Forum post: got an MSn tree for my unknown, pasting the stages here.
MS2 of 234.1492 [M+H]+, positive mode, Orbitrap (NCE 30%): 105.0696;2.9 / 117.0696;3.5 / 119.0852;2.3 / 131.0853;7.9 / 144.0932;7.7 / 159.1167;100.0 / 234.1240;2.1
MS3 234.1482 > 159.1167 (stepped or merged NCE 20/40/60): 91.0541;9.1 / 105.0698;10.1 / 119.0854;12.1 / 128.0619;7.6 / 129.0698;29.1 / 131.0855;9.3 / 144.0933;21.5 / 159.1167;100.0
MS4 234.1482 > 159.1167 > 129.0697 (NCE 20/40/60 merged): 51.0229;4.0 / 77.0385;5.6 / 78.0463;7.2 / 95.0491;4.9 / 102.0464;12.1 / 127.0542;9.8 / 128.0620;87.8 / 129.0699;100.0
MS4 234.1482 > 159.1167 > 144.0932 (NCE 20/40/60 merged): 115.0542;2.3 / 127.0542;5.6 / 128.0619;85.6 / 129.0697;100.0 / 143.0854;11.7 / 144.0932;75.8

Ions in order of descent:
C14H20NO2+ -(C2H5NO2)-> C12H15+ -(C2H6)-> C10H9+
C14H20NO2+ -(C2H5NO2)-> C12H15+ -(CH3)-> C11H12+
What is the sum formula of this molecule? C14H19NO2
Best-matching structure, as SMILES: Cc1cccc(C2CCCN2CC(=O)O)c1C
